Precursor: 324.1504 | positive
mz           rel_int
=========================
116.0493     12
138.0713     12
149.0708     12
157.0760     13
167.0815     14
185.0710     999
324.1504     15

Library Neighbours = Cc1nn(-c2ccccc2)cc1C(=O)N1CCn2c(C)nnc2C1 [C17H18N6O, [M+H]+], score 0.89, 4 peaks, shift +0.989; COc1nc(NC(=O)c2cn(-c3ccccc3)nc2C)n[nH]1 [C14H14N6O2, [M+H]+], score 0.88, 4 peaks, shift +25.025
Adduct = [M+H]+
Formula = C19H18FN3O
Fragments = 185.0710 C11H9N2O+
Rdbe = 12
Smiles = Fc1ccccc1CCNCc1cccc(Oc2ncccn2)c1
Instrument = Orbitrap ID-X
Collision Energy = 30% (normalized)
